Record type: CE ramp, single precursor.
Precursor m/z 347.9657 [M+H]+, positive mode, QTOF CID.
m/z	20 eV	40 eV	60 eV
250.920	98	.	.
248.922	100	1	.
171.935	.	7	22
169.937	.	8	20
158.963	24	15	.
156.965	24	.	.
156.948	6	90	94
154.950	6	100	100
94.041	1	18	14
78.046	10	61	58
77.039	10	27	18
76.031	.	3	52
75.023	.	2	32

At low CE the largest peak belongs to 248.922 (C7H6BrO3S+); by high CE, 154.950 (C6H4Br+) is largest.
1. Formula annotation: C10H10BrN3O4S
2. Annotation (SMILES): n1oc(C)nc1NS(=O)(=O)c1cc(Br)ccc1OC
